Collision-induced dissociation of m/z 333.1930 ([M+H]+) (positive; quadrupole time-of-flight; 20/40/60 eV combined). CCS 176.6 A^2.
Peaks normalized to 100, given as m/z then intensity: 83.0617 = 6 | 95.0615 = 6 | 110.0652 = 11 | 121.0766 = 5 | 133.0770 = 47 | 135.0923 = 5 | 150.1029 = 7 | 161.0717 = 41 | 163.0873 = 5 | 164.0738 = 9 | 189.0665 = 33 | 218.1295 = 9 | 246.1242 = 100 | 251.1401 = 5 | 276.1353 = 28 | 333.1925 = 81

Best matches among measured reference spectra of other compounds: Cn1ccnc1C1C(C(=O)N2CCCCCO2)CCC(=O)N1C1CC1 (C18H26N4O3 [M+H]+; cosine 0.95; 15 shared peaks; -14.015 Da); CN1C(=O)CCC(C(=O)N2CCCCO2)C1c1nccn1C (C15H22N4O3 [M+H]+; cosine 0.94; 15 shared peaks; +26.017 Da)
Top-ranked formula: C17H24N4O3
Which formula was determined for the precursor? C17H25N4O3+
Peak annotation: 276.1353 C14H18N3O3+; 246.1242 C13H16N3O2+; 218.1295 C12H16N3O+; 189.0665 C10H9N2O2+; 161.0717 C9H9N2O+; 150.1029 C8H12N3+; 133.0770 C8H9N2+; 83.0617 C4H7N2+
Q: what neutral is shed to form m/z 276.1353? C3H7N
Structure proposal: C1CC1N1C(=O)CCC(C(=O)N2CCCCO2)C1c1nccn1C
